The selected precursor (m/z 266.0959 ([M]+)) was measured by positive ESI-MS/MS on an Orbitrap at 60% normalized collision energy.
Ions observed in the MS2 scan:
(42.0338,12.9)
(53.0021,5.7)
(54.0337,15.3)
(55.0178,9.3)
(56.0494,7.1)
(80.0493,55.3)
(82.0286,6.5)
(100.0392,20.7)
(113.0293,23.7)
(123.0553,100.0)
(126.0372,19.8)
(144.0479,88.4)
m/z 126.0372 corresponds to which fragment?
C6H8NS+
What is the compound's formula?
C12H16N3O2S+
Chemical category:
Pyrimidines and pyrimidine derivatives
Compound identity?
Oxythiamine
Structure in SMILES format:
Cc1ncc(C[n+]2csc(CCO)c2C)c(=O)[nH]1
